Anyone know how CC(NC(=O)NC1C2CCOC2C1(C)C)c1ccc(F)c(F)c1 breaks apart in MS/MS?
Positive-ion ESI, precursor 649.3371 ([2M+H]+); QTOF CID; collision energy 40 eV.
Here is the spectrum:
125.0969 / 32 (C8H13O+) | 142.1236 / 69 (C8H16NO+) | 185.1300 / 9 (C9H17N2O2+) | 325.1727 / 100 (C17H23F2N2O2+)
CCS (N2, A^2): 251.3
